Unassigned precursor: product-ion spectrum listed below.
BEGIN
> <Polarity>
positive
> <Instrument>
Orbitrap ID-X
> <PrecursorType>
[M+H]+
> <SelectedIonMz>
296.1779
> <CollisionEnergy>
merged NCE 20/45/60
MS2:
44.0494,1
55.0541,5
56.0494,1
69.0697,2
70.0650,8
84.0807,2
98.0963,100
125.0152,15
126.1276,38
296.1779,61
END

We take [M+H]+, so the intact neutral weighs 296.1779 - 1.0073 = 295.1706 Da.
Mass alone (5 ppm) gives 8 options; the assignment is C17H26ClNO, error +1.1 ppm, RDBE 5.
Reading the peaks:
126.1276 C8H16N+, loss of C9H11ClO
125.0152 C7H6Cl+, loss of C10H21NO; chlorobenzyl
98.0963 C6H12N+, loss of C11H15ClO
70.0650 C4H8N+, loss of C13H19ClO
55.0541 C4H7+, loss of C13H20ClNO
Solution: Pitolisant (C17H26ClNO), SMILES Clc1ccc(CCCOCCCN2CCCCC2)cc1.
What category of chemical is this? Benzene and substituted derivatives / Halobenzenes
